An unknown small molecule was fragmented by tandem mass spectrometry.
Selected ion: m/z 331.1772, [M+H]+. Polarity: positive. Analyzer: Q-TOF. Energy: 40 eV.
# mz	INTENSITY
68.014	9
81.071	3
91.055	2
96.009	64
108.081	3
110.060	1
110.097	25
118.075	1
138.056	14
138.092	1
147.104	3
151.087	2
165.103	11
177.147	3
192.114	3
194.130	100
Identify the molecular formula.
C17H22N4O3
Functional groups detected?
amide; pyrrolidine
Candidate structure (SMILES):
Cc1noc(C23CCCC2CN(C(=O)c2conc2C(C)C)C3)n1
